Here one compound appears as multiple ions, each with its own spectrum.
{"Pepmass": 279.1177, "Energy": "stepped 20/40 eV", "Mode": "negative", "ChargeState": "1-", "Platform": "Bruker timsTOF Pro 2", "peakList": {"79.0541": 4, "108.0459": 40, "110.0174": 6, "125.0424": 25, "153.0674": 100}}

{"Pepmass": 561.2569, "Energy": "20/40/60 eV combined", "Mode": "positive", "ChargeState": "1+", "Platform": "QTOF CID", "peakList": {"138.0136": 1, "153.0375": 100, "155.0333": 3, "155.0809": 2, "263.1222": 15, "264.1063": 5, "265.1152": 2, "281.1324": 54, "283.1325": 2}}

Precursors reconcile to 280.1250 from 279.1177 as [M-H]-; 280.1248 from 561.2569 as [2M+H]+.
1. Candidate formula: C14H20N2O2S
2. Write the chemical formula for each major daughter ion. from the [2M+H]+ precursor, 264.1063 C14H18NO2S+; 263.1222 C14H19N2OS+; 153.0375 C8H9OS+
3. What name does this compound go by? 5-ethyl-4-methyl-N-(7-oxoazepan-4-yl)thiophene-2-carboxamide
4. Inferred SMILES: CCc1sc(C(=O)NC2CCNC(=O)CC2)cc1C
